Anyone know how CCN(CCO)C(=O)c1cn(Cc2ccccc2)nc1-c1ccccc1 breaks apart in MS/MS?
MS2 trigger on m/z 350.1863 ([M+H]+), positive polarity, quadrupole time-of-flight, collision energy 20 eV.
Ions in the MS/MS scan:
[350.187]=42 C21H24N3O2+
[261.103]=100 C17H13N2O+
[235.123]=6 C16H15N2+
[180.139]=5
[171.055]=4 C10H7N2O+
[91.054]=9 C7H7+
Collision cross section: 187.3
